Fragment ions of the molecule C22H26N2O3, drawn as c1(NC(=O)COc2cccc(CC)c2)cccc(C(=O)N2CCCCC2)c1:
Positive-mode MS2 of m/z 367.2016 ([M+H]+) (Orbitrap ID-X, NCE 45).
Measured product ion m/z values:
245.1284 | 100
282.1125 | 85
133.0646 | 61
135.0802 | 39
134.0598 | 34
217.1336 | 26
367.2010 | 22
160.0390 | 18
112.0755 | 17
69.0696 | 17
120.0442 | 17
105.0697 | 11
205.1334 | 11
107.0489 | 10
107.0853 | 10
84.0806 | 9
